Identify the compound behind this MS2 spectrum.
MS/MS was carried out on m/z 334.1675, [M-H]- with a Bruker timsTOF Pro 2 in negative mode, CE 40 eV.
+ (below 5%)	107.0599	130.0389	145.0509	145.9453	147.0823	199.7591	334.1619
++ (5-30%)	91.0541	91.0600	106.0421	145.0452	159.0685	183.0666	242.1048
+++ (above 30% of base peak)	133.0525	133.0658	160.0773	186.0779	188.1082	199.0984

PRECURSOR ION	C19H20N5O-
FORMULA	C19H21N5O
GROUPS	amide, aniline nitrogen, nitrile, benzene ring, piperidine, pyrimidine
NAME	N-[1-(4-cyano-6-methylpyrimidin-2-yl)piperidin-4-yl]-2-methylbenzamide
SMILES	Cc1cc(C#N)nc(N2CCC(NC(=O)c3ccccc3C)CC2)n1
